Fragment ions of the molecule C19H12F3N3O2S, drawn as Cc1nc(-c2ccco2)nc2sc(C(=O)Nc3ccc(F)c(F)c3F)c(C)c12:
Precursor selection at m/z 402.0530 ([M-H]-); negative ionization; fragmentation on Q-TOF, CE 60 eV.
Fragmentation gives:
# Medium [5–30 %]
185.019, 214.021, 228.037
# Strong [> 30 %]
92.015, 154.011, 167.061, 186.027, 199.033, 200.041, 201.050, 227.029, 229.045
CCS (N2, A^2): 191.5
